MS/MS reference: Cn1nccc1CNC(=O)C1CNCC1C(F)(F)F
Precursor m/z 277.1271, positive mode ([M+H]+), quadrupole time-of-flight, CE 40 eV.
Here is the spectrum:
95.062  100 / 98.038  91 <C5H5FN+> / 138.054  87 <C5H7F3N+> / 95.059  61 <C5H7N2+>
